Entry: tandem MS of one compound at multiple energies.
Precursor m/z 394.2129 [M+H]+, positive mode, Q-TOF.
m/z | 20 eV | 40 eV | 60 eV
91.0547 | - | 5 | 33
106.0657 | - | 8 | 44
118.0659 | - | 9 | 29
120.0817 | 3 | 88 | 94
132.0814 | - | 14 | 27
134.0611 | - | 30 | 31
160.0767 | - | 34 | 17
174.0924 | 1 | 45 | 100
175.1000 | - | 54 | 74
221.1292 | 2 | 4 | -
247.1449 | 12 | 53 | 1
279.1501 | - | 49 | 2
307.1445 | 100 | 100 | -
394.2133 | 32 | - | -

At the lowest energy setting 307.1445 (C19H19N2O2+) is the base peak; at the highest, 174.0924 (C11H12NO+) is.
Which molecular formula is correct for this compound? C23H27N3O3
Best-matching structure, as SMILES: Cc1ccc(N2CCC(Nc3cccc(C(=O)N4CCOCC4)c3C)C2=O)cc1
